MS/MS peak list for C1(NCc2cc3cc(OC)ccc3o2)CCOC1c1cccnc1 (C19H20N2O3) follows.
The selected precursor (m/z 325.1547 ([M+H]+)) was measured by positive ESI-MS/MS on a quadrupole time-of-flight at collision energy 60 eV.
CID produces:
S (>30%):
110.0604 [C6H8NO+],118.0417 [C8H6O+],146.0366 [C9H6O2+],161.0601 [C10H9O2+]
M (5-30%):
80.0500 [C5H6N+],89.0392 [C7H5+],90.0468 [C7H6+],92.0499 [C6H6N+],93.0577 [C6H7N+],103.0547 [C8H7+],108.0448 [C6H6NO+],131.0497 [C9H7O+]
CCS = 169.3
